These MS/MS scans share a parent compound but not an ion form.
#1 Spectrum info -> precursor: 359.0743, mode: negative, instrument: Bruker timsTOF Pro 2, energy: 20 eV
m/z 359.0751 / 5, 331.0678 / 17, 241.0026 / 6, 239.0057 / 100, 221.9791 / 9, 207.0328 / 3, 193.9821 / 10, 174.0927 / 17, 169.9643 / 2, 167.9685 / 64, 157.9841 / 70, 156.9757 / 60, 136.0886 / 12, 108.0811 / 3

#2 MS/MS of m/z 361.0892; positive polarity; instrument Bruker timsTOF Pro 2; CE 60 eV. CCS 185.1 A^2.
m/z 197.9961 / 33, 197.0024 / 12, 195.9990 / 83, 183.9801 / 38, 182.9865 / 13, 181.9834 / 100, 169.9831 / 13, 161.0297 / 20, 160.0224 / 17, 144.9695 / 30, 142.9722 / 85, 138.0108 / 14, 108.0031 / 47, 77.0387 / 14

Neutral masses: 360.0816 from 359.0743 as [M-H]-, 360.0819 from 361.0892 as [M+H]+.
Q: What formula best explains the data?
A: C17H17ClN4OS
Q: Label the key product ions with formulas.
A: from the [M+H]+ precursor, 195.9990 C9H7ClNS+; 181.9834 C8H5ClNS+; 161.0297 C9H7NS+; 160.0224 C9H6NS+; 77.0387 C6H5+
Q: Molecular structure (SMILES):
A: C#CCCC1(CCNC(=O)CCc2nc3cc(Cl)ccc3s2)N=N1
Q: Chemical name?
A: N-{2-[3-(but-3-yn-1-yl)-3H-diazirin-3-yl]ethyl}-3-(5-chloro-1,3-benzothiazol-2-yl)propanamide
